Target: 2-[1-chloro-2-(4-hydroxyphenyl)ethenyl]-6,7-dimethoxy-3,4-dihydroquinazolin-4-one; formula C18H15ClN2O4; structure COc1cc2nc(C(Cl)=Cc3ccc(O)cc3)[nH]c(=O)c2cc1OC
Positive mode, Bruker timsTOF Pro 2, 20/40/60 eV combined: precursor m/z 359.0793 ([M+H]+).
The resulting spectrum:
144.045 5
189.030 3 C9H5N2O3+
236.070 3
250.074 4
251.081 8
262.074 4 C16H10N2O2+
278.068 3 C16H10N2O3+
279.076 15 C16H11N2O3+
280.084 8 C16H12N2O3+
294.064 4 C16H10N2O4+
307.071 25 C17H11N2O4+
309.086 5 C17H13N2O4+
310.092 3 C17H14N2O4+
314.045 4 C16H11ClN2O3+
315.052 8 C16H12ClN2O3+
323.102 12 C18H15N2O4+
343.048 27 C17H12ClN2O4+
359.079 100 C18H16ClN2O4+
Collision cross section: 186.5
